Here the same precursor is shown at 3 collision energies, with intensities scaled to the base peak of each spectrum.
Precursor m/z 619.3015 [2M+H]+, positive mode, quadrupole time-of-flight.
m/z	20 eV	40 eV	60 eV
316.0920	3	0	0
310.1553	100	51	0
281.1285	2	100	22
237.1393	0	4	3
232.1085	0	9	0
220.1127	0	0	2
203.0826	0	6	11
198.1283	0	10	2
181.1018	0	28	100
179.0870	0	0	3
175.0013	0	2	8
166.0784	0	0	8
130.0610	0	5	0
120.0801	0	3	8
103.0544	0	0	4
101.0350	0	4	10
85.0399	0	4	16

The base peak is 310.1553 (C18H20N3O2+) when the collision energy is low and 181.1018 (C14H13+) when it is high.
Question: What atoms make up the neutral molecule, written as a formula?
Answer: C18H19N3O2
Question: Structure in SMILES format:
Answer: c1ccccc1C(CNC(=O)C1CNC(=O)N1)c1ccccc1
